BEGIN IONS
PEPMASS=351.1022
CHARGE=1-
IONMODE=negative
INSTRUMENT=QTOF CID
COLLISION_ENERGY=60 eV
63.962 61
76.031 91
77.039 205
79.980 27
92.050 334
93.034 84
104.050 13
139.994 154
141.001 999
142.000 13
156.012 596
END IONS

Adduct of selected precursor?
[M-H]-
So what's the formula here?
C16H20N2O5S
Record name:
4-[(2-{octahydrocyclopenta[c]pyrrol-2-yl}-2-oxoethyl)sulfamoyl]benzoic acid
Structure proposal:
O=C(O)c1ccc(S(=O)(=O)NCC(=O)N2CC3CCCC3C2)cc1
